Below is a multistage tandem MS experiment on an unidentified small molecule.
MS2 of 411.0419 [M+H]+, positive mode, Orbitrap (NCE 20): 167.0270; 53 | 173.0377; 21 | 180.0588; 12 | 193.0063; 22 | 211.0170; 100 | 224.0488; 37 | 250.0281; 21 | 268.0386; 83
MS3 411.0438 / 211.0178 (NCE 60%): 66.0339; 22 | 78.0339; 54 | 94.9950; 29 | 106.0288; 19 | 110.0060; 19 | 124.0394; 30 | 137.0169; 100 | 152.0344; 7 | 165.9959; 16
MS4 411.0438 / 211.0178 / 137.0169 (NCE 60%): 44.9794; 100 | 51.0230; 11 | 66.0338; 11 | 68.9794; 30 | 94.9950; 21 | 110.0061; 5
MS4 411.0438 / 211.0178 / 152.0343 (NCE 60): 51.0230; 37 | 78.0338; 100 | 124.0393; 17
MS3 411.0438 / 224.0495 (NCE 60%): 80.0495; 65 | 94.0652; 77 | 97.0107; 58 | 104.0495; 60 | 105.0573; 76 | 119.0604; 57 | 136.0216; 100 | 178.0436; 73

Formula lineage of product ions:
C15H15N4O6S2+, minus C7H8N2O3S gives C8H7N2O3S+, minus C2H2O3 gives C6H5N2S+
C15H15N4O6S2+, minus C7H8N2O3S gives C8H7N2O3S+, minus CHNS gives C7H6NO3+
C15H15N4O6S2+, minus C6H5NO4S gives C9H10N3O2S+
Question: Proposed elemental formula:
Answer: C15H14N4O6S2
Question: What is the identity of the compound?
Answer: ceftibuten
Question: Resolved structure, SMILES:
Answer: Nc1nc(C(=CCC(=O)O)C(=O)NC2C(=O)N3C(C(=O)O)=CCSC23)cs1
